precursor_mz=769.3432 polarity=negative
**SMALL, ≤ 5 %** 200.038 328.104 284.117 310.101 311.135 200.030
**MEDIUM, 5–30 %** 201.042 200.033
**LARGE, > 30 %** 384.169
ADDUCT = [2M-H]-
NEUTRAL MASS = 385.1750
FORMULA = C19H23N5O4
FRAGMENTS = 201.042 C9H5N4O2-
GROUPS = carbamate, benzene ring, imidazole
SMILES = CC(C)(C)OC(=O)NC1(c2noc(-c3cccc4[nH]c(=O)[nH]c34)n2)CCCC1
INSTRUMENT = Bruker timsTOF Pro 2
COLLISION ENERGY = 40 eV
CCS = 270.8
